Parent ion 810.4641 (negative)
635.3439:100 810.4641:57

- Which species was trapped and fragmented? [M-H]-
- Neutral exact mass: 811.4731
- Based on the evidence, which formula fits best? C43H65N5O10
- Class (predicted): Carbohydrates and carbohydrate conjugates
- Which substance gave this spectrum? Telithromycin
- Resolved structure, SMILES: CCC1OC(=O)C(C)C(=O)C(C)C(OC2OC(C)CC(N(C)C)C2O)C(C)(OC)CC(C)C(=O)C(C)C2N(CCCCn3cnc(-c4cccnc4)c3)C(=O)OC12C
- Which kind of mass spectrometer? Orbitrap ID-X
- Collision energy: NCE 20
